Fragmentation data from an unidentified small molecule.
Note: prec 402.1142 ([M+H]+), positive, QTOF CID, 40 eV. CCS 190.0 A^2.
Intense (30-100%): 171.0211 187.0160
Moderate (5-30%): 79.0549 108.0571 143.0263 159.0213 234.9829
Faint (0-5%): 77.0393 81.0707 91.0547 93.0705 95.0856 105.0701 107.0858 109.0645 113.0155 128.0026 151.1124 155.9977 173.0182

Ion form [M+H]+; neutral M computed as 402.1142 - 1.0073 = 401.1069.
Accurate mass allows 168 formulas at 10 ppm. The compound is C18H24ClNO5S (+1.4 ppm, 7 rings plus double bonds).
My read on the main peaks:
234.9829 C8H8ClO4S+, loss of C10H17NO
171.0211 C8H8ClO2+, loss of C10H17NO3S
159.0213 C7H8ClO2+, loss of C11H17NO3S
143.0263 C7H8ClO+, loss of C11H17NO4S
105.0701 C8H9+, loss of C10H16ClNO5S
93.0705 C7H9+, loss of C11H16ClNO5S
91.0547 C7H7+, loss of C11H18ClNO5S
79.0549 C6H7+, loss of C12H18ClNO5S
77.0393 C6H5+, loss of C12H20ClNO5S; phenyl
Formula C18H24ClNO5S - structure O(C)c1cc(Cl)c(S(=O)(=O)N2CC3(CCOCC3)C2C2CC2)cc1OC.
